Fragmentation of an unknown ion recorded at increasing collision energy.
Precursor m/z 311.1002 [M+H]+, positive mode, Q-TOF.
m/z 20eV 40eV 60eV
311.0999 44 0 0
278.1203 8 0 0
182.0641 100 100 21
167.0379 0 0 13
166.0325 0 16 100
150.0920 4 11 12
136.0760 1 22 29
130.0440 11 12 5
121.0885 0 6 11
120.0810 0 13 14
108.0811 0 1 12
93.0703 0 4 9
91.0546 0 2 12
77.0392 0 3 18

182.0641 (C9H12NOS+) is most intense at low collision energy but is overtaken by 166.0325 (C8H8NOS+) at high collision energy.
fragments: 182.0641 C9H12NOS+; 166.0325 C8H8NOS+; 150.0920 C9H12NO+; 136.0760 C8H10NO+; 130.0440 C4H8N3S+; 121.0885 C8H11N+; 120.0810 C8H10N+; 108.0811 C7H10N+
formula: C13H18N4OS2
smiles: COc1c(C)cnc(CSc2nnc(N(C)C)s2)c1C
